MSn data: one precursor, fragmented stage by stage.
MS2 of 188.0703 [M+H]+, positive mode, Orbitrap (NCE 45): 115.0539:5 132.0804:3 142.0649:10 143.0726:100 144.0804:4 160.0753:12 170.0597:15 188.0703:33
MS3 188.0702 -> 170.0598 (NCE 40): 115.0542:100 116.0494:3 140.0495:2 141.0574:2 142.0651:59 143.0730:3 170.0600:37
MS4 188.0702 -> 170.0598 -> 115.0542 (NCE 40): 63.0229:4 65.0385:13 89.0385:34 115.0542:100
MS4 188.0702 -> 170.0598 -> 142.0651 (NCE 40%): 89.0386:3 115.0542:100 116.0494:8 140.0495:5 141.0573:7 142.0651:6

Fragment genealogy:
C11H10NO2+ -(H2O)-> C11H8NO+ -(C2HNO)-> C9H7+
C11H10NO2+ -(H2O)-> C11H8NO+ -(CO)-> C10H8N+
Top-ranked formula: C11H9NO2
Compound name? 2-(QUINOLIN-3-YL)ACETIC ACID
Can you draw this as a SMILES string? O=C(O)Cc1cnc2ccccc2c1
